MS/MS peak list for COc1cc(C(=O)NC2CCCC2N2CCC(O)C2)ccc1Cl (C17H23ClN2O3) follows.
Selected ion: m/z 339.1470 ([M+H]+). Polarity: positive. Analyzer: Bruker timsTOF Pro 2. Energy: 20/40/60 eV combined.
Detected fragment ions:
dominant: 169.0056 [C8H6ClO2+] 252.0793 [C13H15ClNO2+] 339.1483 [C17H24ClN2O3+]. intermediate: 110.9997 [C6H4Cl+] 125.9875 [C6H3ClO+] 128.0027 [C6H5ClO+] 141.0108 [C7H6ClO+] 143.0264 [C7H8ClO+] 186.0324 [C8H9ClNO2+]. minor: 77.0395 [C6H5+] 108.0572 154.1233 [C9H16NO+].
